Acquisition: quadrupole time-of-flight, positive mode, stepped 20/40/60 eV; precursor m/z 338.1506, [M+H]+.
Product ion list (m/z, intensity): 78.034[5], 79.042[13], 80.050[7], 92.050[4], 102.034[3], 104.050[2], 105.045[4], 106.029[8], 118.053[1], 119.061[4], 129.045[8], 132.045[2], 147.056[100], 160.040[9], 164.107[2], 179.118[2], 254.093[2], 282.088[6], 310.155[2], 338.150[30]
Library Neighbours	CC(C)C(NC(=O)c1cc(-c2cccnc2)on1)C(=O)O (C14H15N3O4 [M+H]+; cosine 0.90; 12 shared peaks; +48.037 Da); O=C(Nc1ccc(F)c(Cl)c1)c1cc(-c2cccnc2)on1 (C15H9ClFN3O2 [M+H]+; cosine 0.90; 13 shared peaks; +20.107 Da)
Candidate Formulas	C19H19N3O3 (+2.0 ppm), C11H20F5N3O3 (+2.5 ppm), C16H26ClF2NS (-2.8 ppm), C18H24ClNO3 (-3.4 ppm), C15H23F3NO2P (+4.4 ppm); 49 CHNOPSFCl formulas within 10 ppm
Formula	C19H19N3O3
Fragments	147.056 C8H7N2O+; 129.045 C8H5N2+; 106.029 C6H4NO+; 80.050 C5H6N+; 79.042 C5H5N+
Groups	amide, phenol, benzene ring, pyridine
Smiles	CC(C)(C)c1ccc(O)c(NC(=O)c2cc(-c3cccnc3)on2)c1
